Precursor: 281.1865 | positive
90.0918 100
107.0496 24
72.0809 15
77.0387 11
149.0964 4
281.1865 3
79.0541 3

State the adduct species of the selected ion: [M+H]+
Neutral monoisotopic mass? 280.1787
Formula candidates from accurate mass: C15H24N2O3 (+1.9 ppm), C13H21FN6 (-7.0 ppm), C8H21FN8O2 (+7.4 ppm), C15H27ClF2 (+8.2 ppm); 12 CHNOPSFCl formulas within 10 ppm
Top-ranked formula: C15H24N2O3
Identify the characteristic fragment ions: 77.0387 = phenyl
Putative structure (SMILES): CC(C)Oc1cccc(CNC(=O)N(C)C(C)CO)c1
Instrument: Bruker timsTOF Pro 2
Which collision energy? stepped 20/40/60 eV
CCS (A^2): 175.6
